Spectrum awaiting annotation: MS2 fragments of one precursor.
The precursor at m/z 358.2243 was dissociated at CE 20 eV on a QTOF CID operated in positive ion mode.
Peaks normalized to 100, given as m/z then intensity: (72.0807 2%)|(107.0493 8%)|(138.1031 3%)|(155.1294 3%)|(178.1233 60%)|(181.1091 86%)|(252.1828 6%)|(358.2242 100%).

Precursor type [M+H]+; M(neutral) = 358.2243 - 1.0073 = 357.2170 Da.
Mass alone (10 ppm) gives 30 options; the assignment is C19H27N5O2, error +1.5 ppm, RDBE 9.
Top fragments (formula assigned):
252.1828 C12H22N5O+, loss of C7H6O
181.1091 C8H13N4O+, loss of C11H15NO
178.1233 C11H16NO+, loss of C8H12N4O
155.1294 C7H15N4+, loss of C12H13NO2
138.1031 C7H12N3+, loss of C12H16N2O2
107.0493 C7H7O+, loss of C12H21N5O
Substructure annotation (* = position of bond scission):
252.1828 *N(CC(*)(C)C)C(=O)NCc1n[nH]c(C(C)(C)C)n1
181.1091 *C(=O)NCc1n[nH]c(C(C)(C)C)n1
178.1233 *N1Cc2ccccc2OC(C)(C)C1
155.1294 *NCc1n[nH]c(C(C)(C)C)n1
Hence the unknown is CC1(C)CN(C(=O)NCc2n[nH]c(C(C)(C)C)n2)Cc2ccccc2O1, corresponding to C19H27N5O2.
